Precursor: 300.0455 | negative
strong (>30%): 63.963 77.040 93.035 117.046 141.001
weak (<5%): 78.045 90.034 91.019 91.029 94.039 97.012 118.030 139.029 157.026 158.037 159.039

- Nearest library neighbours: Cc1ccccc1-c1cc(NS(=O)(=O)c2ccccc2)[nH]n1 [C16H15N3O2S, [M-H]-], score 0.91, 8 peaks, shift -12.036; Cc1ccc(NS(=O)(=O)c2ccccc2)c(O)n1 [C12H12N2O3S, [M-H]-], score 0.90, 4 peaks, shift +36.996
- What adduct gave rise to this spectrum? [M-H]-
- Give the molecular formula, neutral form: C14H11N3O3S
- What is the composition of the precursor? C14H10N3O3S-
- Key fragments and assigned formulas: 141.001 C6H5O2S-; 117.046 C7H5N2-; 77.040 C6H5-; 63.963 O2S-
- Any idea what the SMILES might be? c1c(NS(=O)(=O)c2ccccc2)noc1-c1cccnc1
- Any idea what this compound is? N-[5-(pyridin-3-yl)-1,2-oxazol-3-yl]benzenesulfonamide
- Instrument: Bruker timsTOF Pro 2
- CE: 60 eV
- Collision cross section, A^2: 167.6
